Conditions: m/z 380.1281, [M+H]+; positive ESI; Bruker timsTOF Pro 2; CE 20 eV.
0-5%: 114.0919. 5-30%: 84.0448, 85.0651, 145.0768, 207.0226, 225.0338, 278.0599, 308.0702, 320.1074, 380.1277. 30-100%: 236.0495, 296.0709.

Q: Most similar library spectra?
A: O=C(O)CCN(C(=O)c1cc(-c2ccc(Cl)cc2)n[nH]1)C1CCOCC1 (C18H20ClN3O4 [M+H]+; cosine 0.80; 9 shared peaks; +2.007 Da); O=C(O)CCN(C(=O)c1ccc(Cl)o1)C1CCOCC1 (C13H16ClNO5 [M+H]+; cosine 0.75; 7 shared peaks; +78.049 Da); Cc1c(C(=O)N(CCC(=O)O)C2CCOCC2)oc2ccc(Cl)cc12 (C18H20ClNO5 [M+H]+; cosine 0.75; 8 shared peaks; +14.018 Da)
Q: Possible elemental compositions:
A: C17H18F5NO3 (+0.4 ppm), C9H21Cl2F2N9O (-1.6 ppm), C17H21N3O5S (+1.7 ppm), C14H19F6NO4 (-2.6 ppm); 122 CHNOPSFCl formulas within 10 ppm
Q: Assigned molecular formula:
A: C17H21N3O5S
Q: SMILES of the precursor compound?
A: O=C(O)CCN(C1CCOCC1)S(=O)(=O)c1cnn(-c2ccccc2)c1
